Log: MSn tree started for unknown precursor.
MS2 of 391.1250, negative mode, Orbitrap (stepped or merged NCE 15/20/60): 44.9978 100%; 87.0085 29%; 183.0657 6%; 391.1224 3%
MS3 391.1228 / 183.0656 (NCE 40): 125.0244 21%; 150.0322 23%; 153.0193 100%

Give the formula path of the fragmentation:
C16H23O11-, minus C7H12O7 gives C9H11O4-
Adduct: [M+HCOO]-
Formula: C15H22O9
Class: Organooxygen compounds / Carbohydrates and carbohydrate conjugates
Smiles: COc1cc(COC2OC(CO)C(O)C(O)C2O)cc(OC)c1O
